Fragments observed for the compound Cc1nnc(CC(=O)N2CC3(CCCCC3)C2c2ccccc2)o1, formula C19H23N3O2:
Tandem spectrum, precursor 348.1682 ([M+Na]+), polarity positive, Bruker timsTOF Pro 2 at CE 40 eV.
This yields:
119.069  5, 150.101  24, 170.063  6, 176.043  100 C6H7N3NaO2+
Collision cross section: 191.3
